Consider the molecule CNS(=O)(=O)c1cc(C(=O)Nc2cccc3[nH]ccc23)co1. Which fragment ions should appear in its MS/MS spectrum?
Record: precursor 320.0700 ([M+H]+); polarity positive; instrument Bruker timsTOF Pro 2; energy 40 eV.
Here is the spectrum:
Ion m/z  Relative intensity  Annotation
83.0129  20
96.0449  11
106.0643  6
116.0499  21  C8H6N+
131.0612  18  C8H7N2+
132.0692  4  C8H8N2+
133.0768  22  C8H9N2+
134.0601  23
168.0681  5
169.0765  31
188.0019  100  C6H6NO4S+
197.0719  18  C12H9N2O+
198.0797  6  C12H10N2O+
302.0594  4  C14H12N3O3S+
CCS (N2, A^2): 177.9
